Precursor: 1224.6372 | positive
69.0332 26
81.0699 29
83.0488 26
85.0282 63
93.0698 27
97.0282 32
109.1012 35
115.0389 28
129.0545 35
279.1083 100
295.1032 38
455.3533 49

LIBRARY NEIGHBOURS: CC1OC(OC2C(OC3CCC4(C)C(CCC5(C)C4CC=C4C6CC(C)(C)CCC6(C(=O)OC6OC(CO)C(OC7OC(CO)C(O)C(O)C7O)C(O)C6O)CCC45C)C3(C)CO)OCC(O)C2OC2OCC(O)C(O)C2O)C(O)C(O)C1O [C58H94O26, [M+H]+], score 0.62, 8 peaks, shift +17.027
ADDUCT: [M+NH4]+
FORMULA: C58H94O26
NAME: Jujuboside A
SMILES: CC(C)=CC1CC(C)(O)C2C3CCC4C5(C)CCC(OC6OCC(O)C(OC7OC(COC8OC(CO)C(O)C(O)C8O)C(O)C(O)C7OC7OCC(O)C(O)C7O)C6OC6OC(C)C(O)C(O)C6O)C(C)(C)C5CCC4(C)C34COC2(C4)O1
INSTRUMENT: Orbitrap ID-X, MSn scans merged into one pseudo-MS2
COLLISION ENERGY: merged NCE 15/20/40/60
